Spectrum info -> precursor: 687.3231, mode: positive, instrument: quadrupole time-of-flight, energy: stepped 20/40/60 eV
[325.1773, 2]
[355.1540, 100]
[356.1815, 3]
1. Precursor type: [2M+Na]+
2. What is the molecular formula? C17H21FN4O2
3. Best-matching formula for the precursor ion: C34H42F2N8NaO4+
